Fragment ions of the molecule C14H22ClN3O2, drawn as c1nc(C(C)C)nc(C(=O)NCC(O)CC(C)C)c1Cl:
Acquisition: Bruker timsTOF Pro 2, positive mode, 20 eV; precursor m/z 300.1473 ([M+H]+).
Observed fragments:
282.137   1.00 [C14H21ClN3O+]
200.059   0.75 [C8H11ClN3O+]
83.086   0.26 [C6H11+]
212.059   0.24 [C9H11ClN3O+]
100.113   0.19 [C6H14N+]
264.127   0.16 [C14H19ClN3+]
CCS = 174.3
